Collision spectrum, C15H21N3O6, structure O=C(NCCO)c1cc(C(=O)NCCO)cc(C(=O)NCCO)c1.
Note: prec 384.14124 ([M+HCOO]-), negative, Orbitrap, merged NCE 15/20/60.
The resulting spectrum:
41.99814 <13> (CNO-), 44.99776 <11>, 86.02431 <5> (C3H4NO2-), 134.06094 <4> (C8H8NO-), 146.06058 <3> (C9H8NO-), 162.05554 <6> (C9H8NO2-), 164.07120 <3> (C9H10NO2-), 338.13431 <100> (C15H20N3O6-), 384.13977 <16>
